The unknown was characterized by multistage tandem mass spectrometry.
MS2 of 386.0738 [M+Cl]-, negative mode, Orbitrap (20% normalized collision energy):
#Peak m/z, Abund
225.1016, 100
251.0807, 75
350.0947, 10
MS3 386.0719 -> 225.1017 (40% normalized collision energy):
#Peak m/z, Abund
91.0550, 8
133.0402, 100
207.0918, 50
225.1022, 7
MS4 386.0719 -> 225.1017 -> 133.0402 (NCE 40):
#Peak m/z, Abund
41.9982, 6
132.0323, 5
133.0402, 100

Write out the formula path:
C19H17ClN3O2S- -(C5H4ClNOS)-> C14H13N2O- -(C7H8)-> C7H5N2O-
Formula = C19H17N3O2S
Smiles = Cc1ccccc1C(=O)Nc1ccccc1NC(=O)Nc1cccs1
